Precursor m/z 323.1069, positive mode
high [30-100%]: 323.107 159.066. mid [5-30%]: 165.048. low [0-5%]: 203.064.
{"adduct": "[M+H]+", "formula": "C16H14N6S", "fragments": "165.048 C8H9N2S+, 159.066 C8H7N4+", "smiles": "CN(c1nc2ccccc2s1)C1CN(c2nccnc2C#N)C1", "instrument": "Orbitrap ID-X", "collision_energy": "NCE 20"}
